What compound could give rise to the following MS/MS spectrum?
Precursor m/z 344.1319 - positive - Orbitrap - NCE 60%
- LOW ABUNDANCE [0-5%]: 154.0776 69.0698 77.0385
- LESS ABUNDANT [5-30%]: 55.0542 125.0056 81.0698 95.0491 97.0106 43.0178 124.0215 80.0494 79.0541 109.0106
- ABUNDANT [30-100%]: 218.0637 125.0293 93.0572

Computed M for [M+H]+: 344.1319 - 1.0073 = 343.1246
Q: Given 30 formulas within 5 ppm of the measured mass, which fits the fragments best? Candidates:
C12H21N7OS2 -0.8 ppm, 100%
C19H21NO3S +1.2 ppm, 100%
C16H22FNO4S -2.1 ppm, 100%
Peak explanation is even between C19H21NO3S and C12H21N7OS2. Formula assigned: C19H21NO3S (+1.2 ppm, RDBE 10).
Fragments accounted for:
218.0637 C12H12NOS+, loss of C7H10O2
125.0293 C6H7NS+, loss of C13H15O3
125.0056 C6H5OS+, loss of C13H17NO2
81.0698 C6H9+, loss of C13H13NO3S
55.0542 C4H7+, loss of C15H15NO3S
Explained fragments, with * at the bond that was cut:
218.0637 *N=S(=O)(c1ccccc1)c1ccccc1
Correct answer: CC1CC(C(=O)N=S(=O)(c2ccccc2)c2ccccc2)CCO1 with formula C19H21NO3S
